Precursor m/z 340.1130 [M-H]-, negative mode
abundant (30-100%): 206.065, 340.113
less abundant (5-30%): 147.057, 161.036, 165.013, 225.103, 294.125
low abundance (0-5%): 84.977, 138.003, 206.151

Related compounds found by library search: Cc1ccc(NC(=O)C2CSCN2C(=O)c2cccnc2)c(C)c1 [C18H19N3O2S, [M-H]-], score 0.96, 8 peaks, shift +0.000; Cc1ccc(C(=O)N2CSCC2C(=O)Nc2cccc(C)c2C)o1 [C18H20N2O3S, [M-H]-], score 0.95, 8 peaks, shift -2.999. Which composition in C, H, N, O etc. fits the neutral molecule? C18H19N3O2S. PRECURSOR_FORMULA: C18H18N3O2S-. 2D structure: Cc1ccc(NC(=O)C2CSCN2C(=O)c2cccnc2)cc1C. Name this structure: N-(3,4-dimethylphenyl)-3-(pyridine-3-carbonyl)-1,3-thiazolidine-4-carboxamide. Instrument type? Bruker timsTOF Pro 2. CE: 20 eV. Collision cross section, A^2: 185.3.
